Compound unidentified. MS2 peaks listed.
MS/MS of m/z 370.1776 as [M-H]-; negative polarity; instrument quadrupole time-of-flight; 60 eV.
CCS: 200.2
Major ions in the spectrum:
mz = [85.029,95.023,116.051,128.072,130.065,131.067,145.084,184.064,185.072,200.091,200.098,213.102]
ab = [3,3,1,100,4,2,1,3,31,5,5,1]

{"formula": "C20H25N3O4", "smiles": "CC(C)c1ccc(-c2noc(CCC(=O)N3CCC(C)(C(=O)O)C3)n2)cc1"}
